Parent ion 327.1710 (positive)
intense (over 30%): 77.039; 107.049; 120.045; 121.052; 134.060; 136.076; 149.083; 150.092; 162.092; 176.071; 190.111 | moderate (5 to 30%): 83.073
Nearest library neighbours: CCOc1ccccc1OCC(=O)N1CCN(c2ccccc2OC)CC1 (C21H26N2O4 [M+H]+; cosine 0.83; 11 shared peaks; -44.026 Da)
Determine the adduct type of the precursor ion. [M+H]+
Possible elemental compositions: C12H28ClN4O2P (-0.4 ppm), C19H22N2O3 (+2.1 ppm), C12H27N2O6P (+9.4 ppm); 39 CHNOPSFCl formulas within 10 ppm
Molecular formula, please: C19H22N2O3
Any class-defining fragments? 77.039 = phenyl
Key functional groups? amide, methoxy, aniline nitrogen, benzene ring, piperazine
Please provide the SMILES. COc1ccccc1N1CCN(C(=O)COc2ccccc2)CC1
What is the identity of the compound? 1-[4-(2-methoxyphenyl)piperazin-1-yl]-2-phenoxyethan-1-one
MS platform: Bruker timsTOF Pro 2
Energy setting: 40 eV
Collision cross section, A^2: 174.8
